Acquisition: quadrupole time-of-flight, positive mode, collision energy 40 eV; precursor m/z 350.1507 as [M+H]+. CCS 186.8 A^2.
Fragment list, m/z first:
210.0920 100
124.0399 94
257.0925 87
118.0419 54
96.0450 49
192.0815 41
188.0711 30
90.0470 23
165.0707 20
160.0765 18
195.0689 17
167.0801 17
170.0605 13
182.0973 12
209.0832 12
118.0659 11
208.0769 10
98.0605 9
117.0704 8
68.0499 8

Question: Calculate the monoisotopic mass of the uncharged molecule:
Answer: 349.1426
Question: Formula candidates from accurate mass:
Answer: C11H21FN7O3P (+1.9 ppm), C20H19N3O3 (+2.2 ppm), C10H20FN9O2S (-3.0 ppm), C10H17F6N7 (-4.4 ppm); 64 CHNOPSFCl formulas within 10 ppm
Question: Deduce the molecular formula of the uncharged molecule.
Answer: C20H19N3O3
Question: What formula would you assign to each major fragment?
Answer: 257.0925 C14H13N2O3+; 210.0920 C14H12NO+; 124.0399 C6H6NO2+
Question: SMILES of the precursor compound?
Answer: Cc1nc(C)c(C(=O)NCc2cccc(C(=O)Nc3ccccc3)c2)o1
